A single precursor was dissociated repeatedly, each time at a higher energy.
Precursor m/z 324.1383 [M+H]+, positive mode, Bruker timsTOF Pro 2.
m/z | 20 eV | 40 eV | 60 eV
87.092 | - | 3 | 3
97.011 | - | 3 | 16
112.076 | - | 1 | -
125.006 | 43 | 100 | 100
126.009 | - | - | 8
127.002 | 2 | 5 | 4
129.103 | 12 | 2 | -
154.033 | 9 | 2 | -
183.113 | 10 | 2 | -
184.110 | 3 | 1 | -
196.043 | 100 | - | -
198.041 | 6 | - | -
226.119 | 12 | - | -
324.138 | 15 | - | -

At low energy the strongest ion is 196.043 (C9H10NO2S+), but at high energy 125.006 (C6H5OS+) outgrows it.
Main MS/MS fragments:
226.119 C10H16N3O3+, 196.043 C9H10NO2S+, 129.103 C6H13N2O+, 125.006 C6H5OS+, 97.011 C5H5S+
Formula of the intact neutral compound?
C15H21N3O3S
Translate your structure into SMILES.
CC(=O)N1CCN(C(=O)CCNC(=O)c2sccc2C)CC1
